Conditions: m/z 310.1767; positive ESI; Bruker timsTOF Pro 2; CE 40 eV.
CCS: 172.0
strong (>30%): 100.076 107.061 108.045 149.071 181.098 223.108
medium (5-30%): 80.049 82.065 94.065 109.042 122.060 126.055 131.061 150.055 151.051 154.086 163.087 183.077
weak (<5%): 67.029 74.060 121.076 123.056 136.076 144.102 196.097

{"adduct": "[M+H]+", "formula": "C15H23N3O4", "name": "3-cyclopropyl-N-[1-hydroxy-3-(morpholin-4-yl)propan-2-yl]-5-methyl-1,2-oxazole-4-carboxamide", "smiles": "Cc1onc(C2CC2)c1C(=O)NC(CO)CN1CCOCC1"}
